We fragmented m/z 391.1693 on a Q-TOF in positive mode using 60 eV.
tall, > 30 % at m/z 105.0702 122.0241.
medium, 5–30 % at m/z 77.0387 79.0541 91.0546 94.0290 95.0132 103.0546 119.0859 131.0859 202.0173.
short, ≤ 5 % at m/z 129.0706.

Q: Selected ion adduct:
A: [M+H]+
Q: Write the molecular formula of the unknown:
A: C20H26N2O4S
Q: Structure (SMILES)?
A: C1CCN(C(=O)c2ccc(CNS(C)(=O)=O)o2)C(c2ccc(C)cc2)C1C
